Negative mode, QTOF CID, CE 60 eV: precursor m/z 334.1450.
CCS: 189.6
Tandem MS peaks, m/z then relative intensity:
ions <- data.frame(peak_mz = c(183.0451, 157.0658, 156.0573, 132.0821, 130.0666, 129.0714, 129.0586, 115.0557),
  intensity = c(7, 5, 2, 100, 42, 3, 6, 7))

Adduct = [M-H]-
Formula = C21H21NO3
Groups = carboxylic acid; amide; benzene ring
Smiles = O=C(CC1(C(=O)O)Cc2ccccc2C1)Nc1ccc2c(c1)CCC2
